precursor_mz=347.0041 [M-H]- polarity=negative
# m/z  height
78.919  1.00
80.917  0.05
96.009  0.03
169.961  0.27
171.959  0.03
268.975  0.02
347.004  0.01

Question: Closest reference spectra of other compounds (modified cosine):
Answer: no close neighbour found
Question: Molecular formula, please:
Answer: C15H13BrN2O3
Question: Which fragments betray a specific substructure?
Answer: 78.919 = bromide
Question: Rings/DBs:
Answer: 10
Question: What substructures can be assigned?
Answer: imide; secondary amine; benzene ring; furan; aryl bromide
Question: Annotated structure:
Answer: O=C1CC(NCc2ccco2)C(=O)N1c1ccc(Br)cc1
Question: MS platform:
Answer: Orbitrap ID-X, MSn scans merged into one pseudo-MS2
Question: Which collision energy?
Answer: merged NCE 15/20/40/60
